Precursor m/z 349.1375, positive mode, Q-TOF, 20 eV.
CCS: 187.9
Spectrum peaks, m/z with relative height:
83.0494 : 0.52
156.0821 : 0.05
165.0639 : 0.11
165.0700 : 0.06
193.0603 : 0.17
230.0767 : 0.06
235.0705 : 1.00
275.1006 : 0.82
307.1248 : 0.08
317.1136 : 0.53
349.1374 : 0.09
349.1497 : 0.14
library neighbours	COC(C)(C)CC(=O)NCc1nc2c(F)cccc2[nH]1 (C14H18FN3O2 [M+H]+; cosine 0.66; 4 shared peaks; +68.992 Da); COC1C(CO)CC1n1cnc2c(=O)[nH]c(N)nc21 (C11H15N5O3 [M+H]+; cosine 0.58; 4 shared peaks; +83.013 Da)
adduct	[M+H]+
formula	C15H19F3N2O4
smiles	N1(C(C)=O)CC(NC(=O)c2ccc(COC)o2)CCC1C(F)(F)F
